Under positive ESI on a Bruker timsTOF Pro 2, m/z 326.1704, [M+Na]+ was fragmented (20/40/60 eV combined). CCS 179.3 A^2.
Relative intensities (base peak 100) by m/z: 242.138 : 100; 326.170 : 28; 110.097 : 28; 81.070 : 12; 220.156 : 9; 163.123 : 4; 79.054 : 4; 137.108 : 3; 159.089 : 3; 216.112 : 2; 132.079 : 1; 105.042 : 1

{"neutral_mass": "303.1808", "formula": "C14H21N7O", "smiles": "Cc1nc(C2(NCc3nnnn3C3CC3)CCCCC2)no1"}
